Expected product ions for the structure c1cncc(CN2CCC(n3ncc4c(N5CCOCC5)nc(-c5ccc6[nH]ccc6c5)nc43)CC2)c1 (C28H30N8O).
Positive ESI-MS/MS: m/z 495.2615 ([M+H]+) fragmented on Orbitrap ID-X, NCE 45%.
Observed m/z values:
+++ [>30%]: 121.0760 [C7H9N2+]; 175.1234 [C11H15N2+]
++ [5-30%]: 173.1079 [C11H13N2+]; 321.1478 [C17H17N6O+]; 387.1955 [C22H23N6O+]
